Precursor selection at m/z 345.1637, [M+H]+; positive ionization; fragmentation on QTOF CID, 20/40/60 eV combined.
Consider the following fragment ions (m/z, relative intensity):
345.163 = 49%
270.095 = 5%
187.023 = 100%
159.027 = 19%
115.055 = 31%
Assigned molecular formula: C19H24N2O2S
What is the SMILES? CN(CCO)C1CCN(C(=O)c2cscc2-c2ccccc2)CC1
